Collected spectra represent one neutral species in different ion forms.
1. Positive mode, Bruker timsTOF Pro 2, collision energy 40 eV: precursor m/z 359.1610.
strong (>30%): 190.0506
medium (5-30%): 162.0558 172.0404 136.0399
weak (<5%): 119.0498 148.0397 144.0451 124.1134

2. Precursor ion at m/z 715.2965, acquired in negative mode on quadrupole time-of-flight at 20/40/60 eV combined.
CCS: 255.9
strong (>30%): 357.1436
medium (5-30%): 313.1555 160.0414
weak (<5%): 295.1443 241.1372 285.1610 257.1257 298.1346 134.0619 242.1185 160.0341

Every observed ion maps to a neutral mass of 358.1537 from 359.1610 as [M+H]+; 358.1519 from 715.2965 as [2M-H]-.
Predicted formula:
C19H22N2O5
Identify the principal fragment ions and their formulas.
from the [M+H]+ precursor, 190.0506 C10H8NO3+; 172.0404 C10H6NO2+; 162.0558 C9H8NO2+; 136.0399 C7H6NO2+; 119.0498 C8H7O+
Structure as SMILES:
CC1Oc2c(cccc2C(=O)N2C(C(=O)O)CC3CCCCC32)NC1=O
